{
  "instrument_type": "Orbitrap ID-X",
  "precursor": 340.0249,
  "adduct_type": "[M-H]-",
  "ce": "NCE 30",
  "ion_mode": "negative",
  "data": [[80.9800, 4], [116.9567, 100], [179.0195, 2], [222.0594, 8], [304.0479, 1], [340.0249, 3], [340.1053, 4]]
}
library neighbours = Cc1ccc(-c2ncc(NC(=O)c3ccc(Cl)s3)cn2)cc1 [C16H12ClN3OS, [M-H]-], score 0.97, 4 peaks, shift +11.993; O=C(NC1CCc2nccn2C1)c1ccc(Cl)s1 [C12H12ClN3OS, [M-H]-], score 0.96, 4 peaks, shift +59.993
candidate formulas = C15H16ClNO2S2 (+3.2 ppm), C8H15F3NO6PS (+3.5 ppm), C10H9Cl2N9O (+4.3 ppm), C9H9F2N3O9 (+4.4 ppm); 59 CHNOPSFCl formulas within 5 ppm
formula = C15H16ClNO2S2
smiles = O=C(NCC1(c2ccsc2)CCOCC1)c1ccc(Cl)s1
